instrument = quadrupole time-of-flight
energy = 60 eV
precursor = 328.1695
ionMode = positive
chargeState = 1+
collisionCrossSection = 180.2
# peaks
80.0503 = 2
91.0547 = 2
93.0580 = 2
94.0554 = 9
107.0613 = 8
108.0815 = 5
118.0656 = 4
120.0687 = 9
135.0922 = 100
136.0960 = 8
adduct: [M+H]+
candidate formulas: C15H25N3O3S (+1.7 ppm), C12H26FN3O4S (-1.8 ppm), C14H30ClNO3S (-3.9 ppm), C11H24F2N5O2P (-4.1 ppm), C12H23F2N3O5 (+5.0 ppm); 35 CHNOPSFCl formulas within 10 ppm
formula: C15H25N3O3S
groups: sulfonamide; imidazole
smiles: C1CCC(CCS(=O)(=O)N(C)Cc2cn3c(n2)CCCC3)O1
name: N-({5H,6H,7H,8H-imidazo[1,2-a]pyridin-2-yl}methyl)-N-methyl-2-(oxolan-2-yl)ethane-1-sulfonamide
